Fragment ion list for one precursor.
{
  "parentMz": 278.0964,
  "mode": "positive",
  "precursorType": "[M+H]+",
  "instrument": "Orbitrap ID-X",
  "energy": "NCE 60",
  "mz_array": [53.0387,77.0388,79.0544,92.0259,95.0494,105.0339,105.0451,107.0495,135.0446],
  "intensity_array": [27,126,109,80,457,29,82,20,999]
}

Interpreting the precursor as [M+H]+ gives M = 278.0964 - 1.0073, i.e. 277.0891 Da.
There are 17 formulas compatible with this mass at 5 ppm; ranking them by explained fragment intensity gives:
C10H16FN3O3S -1.9 ppm, 100%
C13H15N3O2S +2.3 ppm, 100%
C11H20NO3PS -3.7 ppm, 96%
C11H17FNO4P +4.3 ppm, 96%
C7H14F3N3O5 +2.1 ppm, 56%
Rather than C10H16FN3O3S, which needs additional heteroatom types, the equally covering C13H15N3O2S is selected (+2.3 ppm, RDBE 8).
Fragments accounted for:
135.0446 C8H7O2+, loss of C5H9N3S; methylenedioxybenzyl or methoxybenzoyl
95.0494 C6H7O+, loss of C7H9N3OS
92.0259 C6H4O+, loss of C7H12N3OS
79.0544 C6H7+, loss of C7H9N3O2S
77.0388 C6H5+, loss of C7H11N3O2S; phenyl
Putative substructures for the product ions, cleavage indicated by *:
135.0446 *C(=O)c1ccccc1OC
95.0494 *Oc1ccccc1*
92.0259 *Oc1ccccc1*
79.0544 *c1ccccc1*
Annotation: CCCc1nnc(NC(=O)c2ccccc2OC)s1, C13H15N3O2S
